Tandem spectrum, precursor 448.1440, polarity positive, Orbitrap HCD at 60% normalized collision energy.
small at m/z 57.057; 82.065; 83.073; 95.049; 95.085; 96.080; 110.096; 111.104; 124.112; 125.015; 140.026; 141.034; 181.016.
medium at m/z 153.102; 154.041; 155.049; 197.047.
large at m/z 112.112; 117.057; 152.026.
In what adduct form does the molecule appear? [M+H]+
Neutral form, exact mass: 447.1383
Elemental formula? C22H26ClN3O3S
What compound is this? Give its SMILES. Cc1cc(Cl)ccc1N(CC(=O)NN=C1CCCCCC1)S(=O)(=O)c1ccccc1
